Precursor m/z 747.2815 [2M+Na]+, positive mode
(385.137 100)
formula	C19H23FN2O2S
instrument	Bruker timsTOF Pro 2
collision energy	40 eV
ccs	269.7
